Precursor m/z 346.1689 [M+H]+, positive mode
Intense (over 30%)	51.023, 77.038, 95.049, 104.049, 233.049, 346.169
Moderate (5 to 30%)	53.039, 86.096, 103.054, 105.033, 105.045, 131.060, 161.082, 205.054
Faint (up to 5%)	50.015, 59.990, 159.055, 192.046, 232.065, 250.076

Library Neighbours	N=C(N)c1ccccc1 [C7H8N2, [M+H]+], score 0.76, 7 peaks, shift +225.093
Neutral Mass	345.1623
Candidate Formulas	C11H26Cl2FN7 (+1.6 ppm), C17H23N5OS (-2.1 ppm), C9H22ClF2N9O (+3.6 ppm), C12H26F2N3O4P (-3.7 ppm), C13H25F2NO7 (+5.0 ppm); 23 CHNOPSFCl formulas within 5 ppm
Formula	C17H23N5OS
Fragments	233.049 C10H9N4OS+, 104.049 C7H6N+, 95.049 C6H7O+, 77.038 C6H5+, 51.023 C4H3+
Diagnostic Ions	77.038 = phenyl
Smiles	CC1CCCCC1NC(=O)CSc1nnc(-c2ccccc2)n1N
Instrument	Orbitrap ID-X, MSn scans merged into one pseudo-MS2
Collision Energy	merged NCE 20/40/45/60
